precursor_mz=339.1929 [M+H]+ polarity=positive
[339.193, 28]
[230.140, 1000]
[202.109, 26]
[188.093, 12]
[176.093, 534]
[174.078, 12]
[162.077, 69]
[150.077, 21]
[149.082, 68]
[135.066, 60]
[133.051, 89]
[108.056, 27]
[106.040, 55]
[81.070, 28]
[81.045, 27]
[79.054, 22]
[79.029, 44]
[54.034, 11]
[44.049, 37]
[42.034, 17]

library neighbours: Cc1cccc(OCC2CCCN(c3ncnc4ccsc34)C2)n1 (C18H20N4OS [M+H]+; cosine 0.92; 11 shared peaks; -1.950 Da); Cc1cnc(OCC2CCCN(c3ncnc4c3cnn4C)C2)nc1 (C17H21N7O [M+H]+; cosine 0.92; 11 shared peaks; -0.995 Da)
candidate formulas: C18H22N6O (+0.3 ppm), C10H24ClFN10 (-0.5 ppm), C15H31O6P (-0.6 ppm), C15H31FN2OS2 (-1.7 ppm), C13H22F4N6 (+4.2 ppm); 20 CHNOPSFCl formulas within 5 ppm
formula: C18H22N6O
fragments: 230.140 C12H16N5+, 176.093 C8H10N5+, 162.077 C7H8N5+, 135.066 C6H7N4+, 133.051 C6H5N4+, 44.049 C2H6N+
rdbe: 11
smiles: C1CCC(COc2cccc(C)n2)CN1c1ncnc2c1ncn2C
instrument: Orbitrap ID-X, MSn scans merged into one pseudo-MS2
collision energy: stepped or merged NCE 20/30/40/60
